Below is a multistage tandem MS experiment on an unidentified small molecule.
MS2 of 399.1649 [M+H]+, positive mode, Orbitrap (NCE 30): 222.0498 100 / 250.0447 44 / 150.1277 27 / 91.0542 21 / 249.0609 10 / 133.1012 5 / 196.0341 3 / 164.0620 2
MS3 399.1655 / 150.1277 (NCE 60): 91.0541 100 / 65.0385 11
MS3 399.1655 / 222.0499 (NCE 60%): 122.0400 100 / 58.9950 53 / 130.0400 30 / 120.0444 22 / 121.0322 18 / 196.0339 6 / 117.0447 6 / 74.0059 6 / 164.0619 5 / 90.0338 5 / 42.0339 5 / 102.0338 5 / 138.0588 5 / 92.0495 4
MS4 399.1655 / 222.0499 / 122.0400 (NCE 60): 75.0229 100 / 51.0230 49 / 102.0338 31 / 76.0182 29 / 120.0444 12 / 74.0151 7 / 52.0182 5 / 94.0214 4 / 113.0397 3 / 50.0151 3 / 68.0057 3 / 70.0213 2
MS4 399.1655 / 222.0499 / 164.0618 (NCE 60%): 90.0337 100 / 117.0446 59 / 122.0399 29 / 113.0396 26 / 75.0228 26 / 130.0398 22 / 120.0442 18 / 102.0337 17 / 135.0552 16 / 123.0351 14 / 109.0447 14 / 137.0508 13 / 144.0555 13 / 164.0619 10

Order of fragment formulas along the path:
C21H24FN4OS+, minus C11H8FN3OS gives C10H16N+
C21H24FN4OS+, minus C11H15NO gives C10H9FN3S+, minus C2H2S gives C8H7FN3+
Formula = C21H23FN4OS
Smiles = CC(CCc1ccccc1)NC(=O)C(C)Sc1n[nH]c(-c2ccccc2F)n1
